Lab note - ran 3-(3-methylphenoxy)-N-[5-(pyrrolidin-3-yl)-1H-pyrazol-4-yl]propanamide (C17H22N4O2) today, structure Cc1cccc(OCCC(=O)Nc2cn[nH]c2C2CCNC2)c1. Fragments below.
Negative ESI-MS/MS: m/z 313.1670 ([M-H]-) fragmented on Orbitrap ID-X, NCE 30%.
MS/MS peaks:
107.050:1000 = C7H7O-
177.077:872 = C8H9N4O-
205.109:440 = C10H13N4O-
313.168:167
